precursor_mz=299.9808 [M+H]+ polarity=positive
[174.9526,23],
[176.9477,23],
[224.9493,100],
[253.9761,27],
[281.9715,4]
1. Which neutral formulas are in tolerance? C10H5NO8S (-0.2 ppm), C8H7F2NO5S2 (+0.5 ppm), C9H3F2N5OS2 (-4.0 ppm), C6H7ClFN5O2S2 (+7.2 ppm), C6H4F3N5O2S2 (-7.8 ppm); 50 CHNOPSFCl formulas within 10 ppm
2. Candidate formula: C8H7F2NO5S2
3. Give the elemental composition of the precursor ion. C8H8F2NO5S2+
4. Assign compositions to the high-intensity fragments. 281.9715 C8H6F2NO4S2+; 253.9761 C7H6F2NO3S2+; 224.9493 C6H3F2O3S2+; 176.9477 C5H2FO2S2+
5. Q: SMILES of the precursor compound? O=C(O)CNC(=O)c1sccc1S(=O)(=O)C(F)F
6. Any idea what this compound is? 2-[(3-difluoromethanesulfonylthiophen-2-yl)formamido]acetic acid
7. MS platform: Bruker timsTOF Pro 2
8. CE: 20 eV
9. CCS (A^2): 154.0
